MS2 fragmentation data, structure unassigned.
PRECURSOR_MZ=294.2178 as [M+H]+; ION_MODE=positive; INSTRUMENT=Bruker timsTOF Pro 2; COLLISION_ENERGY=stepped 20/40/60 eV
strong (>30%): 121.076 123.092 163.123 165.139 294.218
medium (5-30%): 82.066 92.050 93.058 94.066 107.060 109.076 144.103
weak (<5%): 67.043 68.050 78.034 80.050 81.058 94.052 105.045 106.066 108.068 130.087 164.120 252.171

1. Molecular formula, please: C16H27N3O2
2. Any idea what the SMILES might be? COC1CC(CO)N(Cc2ccc(N(C)C(C)C)nc2)C1
